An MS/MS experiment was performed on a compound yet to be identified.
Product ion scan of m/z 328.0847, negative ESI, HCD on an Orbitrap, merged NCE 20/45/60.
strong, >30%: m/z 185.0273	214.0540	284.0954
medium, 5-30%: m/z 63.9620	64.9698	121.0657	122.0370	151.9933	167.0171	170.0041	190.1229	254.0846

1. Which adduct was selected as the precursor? [M-H]-
2. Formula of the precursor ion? C14H18NO6S-
3. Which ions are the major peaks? 284.0954 C13H18NO4S-, 214.0540 C9H12NO3S-, 185.0273 C8H9O3S-
4. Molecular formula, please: C14H19NO6S
5. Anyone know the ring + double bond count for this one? 6
6. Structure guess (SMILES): COc1ccc(S(=O)(=O)N(C)C2CCOC2)c(CC(=O)O)c1
